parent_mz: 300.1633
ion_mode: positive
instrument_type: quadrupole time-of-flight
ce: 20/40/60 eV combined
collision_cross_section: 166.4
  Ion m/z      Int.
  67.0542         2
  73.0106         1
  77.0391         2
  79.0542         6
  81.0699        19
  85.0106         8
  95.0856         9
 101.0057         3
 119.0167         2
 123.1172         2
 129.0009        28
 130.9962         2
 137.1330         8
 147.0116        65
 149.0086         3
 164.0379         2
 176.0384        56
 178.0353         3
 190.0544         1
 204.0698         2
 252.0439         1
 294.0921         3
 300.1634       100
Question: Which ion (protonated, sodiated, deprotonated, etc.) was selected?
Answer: [M+H]+
Question: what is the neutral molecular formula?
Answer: C15H25NO3S
Question: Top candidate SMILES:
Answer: CC12CCC(C1)C(C)(C)N(C(=O)C1CCS(=O)(=O)C1)C2
Question: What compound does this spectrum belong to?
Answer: 3-[(1R,5S)-1,4,4-trimethyl-3-azabicyclo[3.2.1]octane-3-carbonyl]-1lambda6-thiolane-1,1-dione
